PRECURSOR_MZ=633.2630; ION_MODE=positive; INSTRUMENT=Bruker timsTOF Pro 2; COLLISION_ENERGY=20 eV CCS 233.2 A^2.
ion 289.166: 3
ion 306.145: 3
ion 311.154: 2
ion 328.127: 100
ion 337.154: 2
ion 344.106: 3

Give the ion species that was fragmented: [2M+Na]+. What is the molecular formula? C15H19N3O4.
